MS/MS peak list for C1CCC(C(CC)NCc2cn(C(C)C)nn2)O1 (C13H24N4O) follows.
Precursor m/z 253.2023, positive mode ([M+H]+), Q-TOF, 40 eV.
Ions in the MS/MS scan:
abundant: m/z 80.0503 81.0580
less abundant: m/z 71.0499 77.0400 79.0550 94.0661 95.0864 96.0816 113.0989 142.1238
low abundance: m/z 83.0620 98.0969
CCS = 163.0
